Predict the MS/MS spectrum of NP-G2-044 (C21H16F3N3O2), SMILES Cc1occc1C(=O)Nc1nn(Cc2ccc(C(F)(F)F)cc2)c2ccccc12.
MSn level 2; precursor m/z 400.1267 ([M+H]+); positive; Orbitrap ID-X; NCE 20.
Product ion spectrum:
strong (>30%): 400.1271 [C21H17F3N3O2+]
medium (5-30%): 382.1164 [C21H15F3N3O+] 241.0843 109.0280 [C6H5O2+] 83.0487 [C5H7O+]
weak (<5%): 290.0913 159.0416 [C8H6F3+]
